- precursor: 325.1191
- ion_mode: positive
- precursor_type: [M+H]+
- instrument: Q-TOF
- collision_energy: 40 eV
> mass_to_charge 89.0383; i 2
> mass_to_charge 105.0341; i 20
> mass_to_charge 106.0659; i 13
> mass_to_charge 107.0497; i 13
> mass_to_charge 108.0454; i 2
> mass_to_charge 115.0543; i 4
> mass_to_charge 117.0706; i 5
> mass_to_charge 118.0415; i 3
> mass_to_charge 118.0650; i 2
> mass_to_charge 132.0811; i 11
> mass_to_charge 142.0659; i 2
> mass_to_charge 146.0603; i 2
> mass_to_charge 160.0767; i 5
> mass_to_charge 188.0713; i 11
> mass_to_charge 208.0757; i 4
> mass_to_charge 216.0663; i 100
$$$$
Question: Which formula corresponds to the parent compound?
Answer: C18H16N2O4
Question: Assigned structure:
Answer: O=C(Nc1ccccc1O)c1ccc(CN2C(=O)CCC2=O)cc1
